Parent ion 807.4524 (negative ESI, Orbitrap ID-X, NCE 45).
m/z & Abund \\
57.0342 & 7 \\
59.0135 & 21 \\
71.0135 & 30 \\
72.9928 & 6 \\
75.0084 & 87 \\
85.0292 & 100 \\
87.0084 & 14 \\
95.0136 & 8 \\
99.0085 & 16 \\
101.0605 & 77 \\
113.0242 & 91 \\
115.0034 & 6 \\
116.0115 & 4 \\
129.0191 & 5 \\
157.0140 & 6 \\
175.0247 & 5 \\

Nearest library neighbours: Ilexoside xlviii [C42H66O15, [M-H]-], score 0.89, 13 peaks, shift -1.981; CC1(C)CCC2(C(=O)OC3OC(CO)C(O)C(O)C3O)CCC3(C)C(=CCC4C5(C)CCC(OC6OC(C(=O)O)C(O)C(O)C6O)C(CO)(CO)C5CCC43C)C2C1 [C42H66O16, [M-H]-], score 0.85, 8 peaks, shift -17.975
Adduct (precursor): [M-H]-
Formula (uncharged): C43H68O14
Exercise: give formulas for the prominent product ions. 113.0242 C5H5O3-; 85.0292 C4H5O2-; 75.0084 C2H3O3-
State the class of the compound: Terpene glycosides
Where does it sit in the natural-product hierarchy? Terpenoids; Triterpenoids; Oleanane triterpenoids
Structure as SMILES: CCC(C)C(=O)OC1C(O)C2(COC(C)=O)C(O)CC3(C)C(=CCC4C5(C)CCC(OC6OC(C(=O)O)C(O)C(O)C6O)C(C)(CO)C5CCC43C)C2CC1(C)C
Title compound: Gymnemic acid II
Associated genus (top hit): Gymnema
